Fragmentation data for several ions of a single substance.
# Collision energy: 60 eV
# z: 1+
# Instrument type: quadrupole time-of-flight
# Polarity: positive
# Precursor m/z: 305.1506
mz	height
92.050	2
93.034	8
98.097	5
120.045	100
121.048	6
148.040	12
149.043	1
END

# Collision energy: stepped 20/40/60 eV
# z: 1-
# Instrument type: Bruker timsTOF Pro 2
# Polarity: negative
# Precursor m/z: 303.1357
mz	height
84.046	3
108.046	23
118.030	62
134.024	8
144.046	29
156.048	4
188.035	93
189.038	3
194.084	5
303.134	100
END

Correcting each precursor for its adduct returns 304.1433 from 305.1506 as [M+H]+, 304.1430 from 303.1357 as [M-H]-.
{"formula": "C16H20N2O4", "fragments": "from the [M-H]- precursor, 188.035 C10H6NO3-, 144.046 C9H6NO-, 134.024 C7H4NO2-, 118.030 C7H4NO-, 108.046 C6H6NO-", "smiles": "CC1(C)CN(C(=O)CC2Oc3ccccc3NC2=O)CC1O", "name": "2-[2-(4-hydroxy-3,3-dimethylpyrrolidin-1-yl)-2-oxoethyl]-3,4-dihydro-2H-1,4-benzoxazin-3-one"}
